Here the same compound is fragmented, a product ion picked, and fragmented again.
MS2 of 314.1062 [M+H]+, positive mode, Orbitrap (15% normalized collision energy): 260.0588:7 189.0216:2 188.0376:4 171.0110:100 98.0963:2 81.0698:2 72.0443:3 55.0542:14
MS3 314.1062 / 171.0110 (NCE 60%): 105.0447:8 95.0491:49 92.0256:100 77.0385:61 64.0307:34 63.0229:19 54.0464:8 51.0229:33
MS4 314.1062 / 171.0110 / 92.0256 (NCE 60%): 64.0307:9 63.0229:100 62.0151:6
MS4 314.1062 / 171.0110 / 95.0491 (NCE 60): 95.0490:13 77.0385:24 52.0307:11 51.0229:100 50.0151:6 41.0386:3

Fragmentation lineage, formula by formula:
C14H20NO5S+, minus C7H13NO2 gives C7H7O3S+, minus CH3O2S gives C6H4O+
C14H20NO5S+, minus C7H13NO2 gives C7H7O3S+, minus CO2S gives C6H7O+
1. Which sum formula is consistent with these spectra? C14H19NO5S
2. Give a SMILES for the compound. O=S(=O)(NC(=O)C(C)OCC1CC1)c1ccc(OC)cc1
